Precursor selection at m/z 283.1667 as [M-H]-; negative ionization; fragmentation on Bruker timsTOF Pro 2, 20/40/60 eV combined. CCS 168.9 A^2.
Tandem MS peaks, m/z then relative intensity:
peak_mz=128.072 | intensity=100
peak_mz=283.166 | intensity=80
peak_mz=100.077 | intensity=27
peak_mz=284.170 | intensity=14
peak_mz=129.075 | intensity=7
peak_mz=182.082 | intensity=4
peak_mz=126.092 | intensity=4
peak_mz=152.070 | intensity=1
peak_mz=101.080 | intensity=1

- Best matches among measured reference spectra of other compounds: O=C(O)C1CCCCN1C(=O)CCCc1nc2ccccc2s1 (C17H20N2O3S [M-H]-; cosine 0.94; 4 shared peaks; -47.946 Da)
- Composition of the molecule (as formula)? C14H24N2O4
- Composition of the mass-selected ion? C14H23N2O4-
- Suggested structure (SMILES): CC(C)(C)C(=O)NCCC(=O)N1CCCCC1C(=O)O
- What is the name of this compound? 1-[3-(2,2-dimethylpropanamido)propanoyl]piperidine-2-carboxylic acid
